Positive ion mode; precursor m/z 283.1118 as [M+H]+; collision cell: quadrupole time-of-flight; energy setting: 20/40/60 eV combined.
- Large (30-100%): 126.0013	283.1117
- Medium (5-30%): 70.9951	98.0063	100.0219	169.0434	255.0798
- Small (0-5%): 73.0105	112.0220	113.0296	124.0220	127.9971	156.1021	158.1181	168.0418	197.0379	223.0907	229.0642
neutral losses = C2H4 (ethylene) to 255.0798
formula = C13H18N2O3S
groups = ester, amide, methoxy, thiazole
smiles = COC(=O)C(C)N(C(=O)c1scnc1C)C1CCC1
